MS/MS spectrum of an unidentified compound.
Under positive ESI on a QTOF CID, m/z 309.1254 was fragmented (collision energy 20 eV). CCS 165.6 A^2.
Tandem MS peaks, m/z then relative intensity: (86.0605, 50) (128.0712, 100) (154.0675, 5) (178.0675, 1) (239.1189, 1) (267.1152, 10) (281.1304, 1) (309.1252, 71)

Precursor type [M+H]+; M(neutral) = 309.1254 - 1.0073 = 308.1181 Da.
Candidate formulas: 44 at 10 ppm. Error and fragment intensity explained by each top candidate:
C15H17FN2O4 +2.9 ppm, 99%
C11H16N8OS +4.4 ppm, 100%
C18H16N2O3 +6.6 ppm, 100%
C18H16N2O3 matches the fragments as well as C15H17FN2O4; still, the formula is C15H17FN2O4 (+2.9 ppm, RDBE 8).
Consistent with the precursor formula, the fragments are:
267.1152 C13H16FN2O3+, loss of ketene (C2H2O)
154.0675 C8H9FNO+, loss of C7H9NO3
128.0712 C6H10NO2+, loss of C9H8FNO2
86.0605 C4H8NO+, loss of C11H10FNO3
Substructures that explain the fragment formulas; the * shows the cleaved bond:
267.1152 *N1CCOC(C(=O)N2CCOc3ccc(F)cc32)C1
154.0675 *N1CCOc2ccc(F)cc21
128.0712 *C1CN(C(C)=O)CCO1
The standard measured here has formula C15H17FN2O4 and structure CC(=O)N1CCOC(C(=O)N2CCOc3ccc(F)cc32)C1.
